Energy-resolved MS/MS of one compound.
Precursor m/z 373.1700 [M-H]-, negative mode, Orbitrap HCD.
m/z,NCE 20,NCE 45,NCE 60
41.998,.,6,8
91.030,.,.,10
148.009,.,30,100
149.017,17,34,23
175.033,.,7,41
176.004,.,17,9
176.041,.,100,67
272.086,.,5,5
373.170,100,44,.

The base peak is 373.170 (C19H25N4O2S-) when the collision energy is low and 148.009 (C7H4N2S-) when it is high.
Major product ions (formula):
176.004 C8H4N2OS-; 149.017 C7H5N2S-; 148.009 C7H4N2S-
Formula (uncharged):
C19H26N4O2S
Translate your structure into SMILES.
c1cc(-c2ccc(C(=O)NC(C)C3(N4CCOCC4)CCCC3)s2)[nH]n1
